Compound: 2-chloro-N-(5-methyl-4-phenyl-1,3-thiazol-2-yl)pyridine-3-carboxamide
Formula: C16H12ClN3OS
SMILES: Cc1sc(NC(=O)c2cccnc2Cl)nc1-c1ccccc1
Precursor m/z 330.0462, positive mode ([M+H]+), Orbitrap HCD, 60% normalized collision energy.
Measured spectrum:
| M/Z | Relative | Ion |
| :-: | :-: | :-: |
| 139.9892 | 1.00 | C6H3ClNO+ |
| 130.0049 | 0.16 |  |
| 111.9943 | 0.10 | C5H3ClN+ |
| 115.0537 | 0.07 |  |
| 147.0258 | 0.03 |  |
| 116.0615 | 0.03 |  |
| 159.0131 | 0.03 | C9H5NS+ |
| 76.0177 | 0.02 | C5H2N+ |
| 94.0282 | 0.02 |  |
